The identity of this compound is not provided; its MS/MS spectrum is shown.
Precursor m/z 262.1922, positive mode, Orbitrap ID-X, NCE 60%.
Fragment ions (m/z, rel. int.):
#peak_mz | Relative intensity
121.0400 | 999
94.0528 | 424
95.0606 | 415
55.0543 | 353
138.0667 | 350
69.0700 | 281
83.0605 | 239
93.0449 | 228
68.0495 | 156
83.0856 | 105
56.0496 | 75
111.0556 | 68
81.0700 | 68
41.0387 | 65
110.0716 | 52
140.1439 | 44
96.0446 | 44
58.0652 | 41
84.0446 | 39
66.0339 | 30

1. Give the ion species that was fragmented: [M+H]+
2. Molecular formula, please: C15H23N3O
3. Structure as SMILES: C(C(=O)NC(CC)C1CCCCC1)c1cncnc1
4. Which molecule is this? N-(1-cyclohexylpropyl)-2-(pyrimidin-5-yl)acetamide
